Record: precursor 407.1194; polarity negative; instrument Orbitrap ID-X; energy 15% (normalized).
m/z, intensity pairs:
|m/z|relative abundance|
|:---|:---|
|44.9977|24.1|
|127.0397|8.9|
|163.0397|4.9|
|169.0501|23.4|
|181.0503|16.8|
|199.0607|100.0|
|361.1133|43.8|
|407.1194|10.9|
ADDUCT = [M+HCOO]-
FORMULA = C15H22O10
GROUPS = alcohol; glycoside; epoxide
SMILES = OCC1OC(OC2OC=CC3C(O)C4OC4(CO)C23)C(O)C(O)C1O
NAME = Catalpol
